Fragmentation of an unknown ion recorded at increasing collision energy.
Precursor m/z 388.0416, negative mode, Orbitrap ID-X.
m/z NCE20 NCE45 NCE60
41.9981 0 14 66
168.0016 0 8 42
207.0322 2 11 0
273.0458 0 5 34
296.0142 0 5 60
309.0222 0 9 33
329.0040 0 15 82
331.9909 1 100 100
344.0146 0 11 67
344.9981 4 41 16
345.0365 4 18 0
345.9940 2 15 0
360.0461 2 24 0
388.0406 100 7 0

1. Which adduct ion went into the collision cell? [M-H]-
2. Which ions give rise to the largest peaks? 360.0461 C18H13Cl2FN3-; 345.0365 C18H12Cl2FN2-; 344.9981 C17H8Cl2FN2O-; 344.0146 C17H9Cl2FN3-; 329.0040 C17H8Cl2FN2-; 309.0222 C17H7ClFN2O-; 273.0458 C17H6FN2O-; 207.0322 C10H8ClN2O-
3. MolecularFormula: C19H14Cl2FN3O
4. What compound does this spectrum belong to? Cipargamin
5. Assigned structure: CC1Cc2c([nH]c3cc(Cl)c(F)cc23)C2(N1)C(=O)Nc1ccc(Cl)cc12
